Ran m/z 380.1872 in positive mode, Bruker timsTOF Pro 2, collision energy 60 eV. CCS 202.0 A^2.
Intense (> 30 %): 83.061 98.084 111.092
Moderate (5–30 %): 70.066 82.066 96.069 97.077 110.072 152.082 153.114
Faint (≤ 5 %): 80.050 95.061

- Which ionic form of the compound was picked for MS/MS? [M+H]+
- Based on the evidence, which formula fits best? C16H25N7O2S
- Annotated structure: N(C(=O)CN1CCN(Cc2noc(C)n2)CC1)c1nnc(C(C)(C)C)s1
